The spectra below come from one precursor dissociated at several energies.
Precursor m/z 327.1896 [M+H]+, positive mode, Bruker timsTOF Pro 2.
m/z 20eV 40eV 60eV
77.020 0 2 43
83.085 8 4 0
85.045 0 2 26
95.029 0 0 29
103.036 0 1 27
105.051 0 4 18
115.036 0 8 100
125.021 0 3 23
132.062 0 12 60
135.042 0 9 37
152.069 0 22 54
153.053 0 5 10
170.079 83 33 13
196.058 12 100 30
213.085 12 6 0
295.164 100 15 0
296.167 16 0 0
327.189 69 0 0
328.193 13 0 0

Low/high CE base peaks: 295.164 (C13H22F3N2O2+) / 115.036 (C6H5F2+).
{"formula": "C14H25F3N2O3", "smiles": "OC1(C(F)(F)F)CCN(C(=O)NC(CCOC)C(C)C)CC1", "name": "4-hydroxy-N-(1-methoxy-4-methylpentan-3-yl)-4-(trifluoromethyl)piperidine-1-carboxamide"}
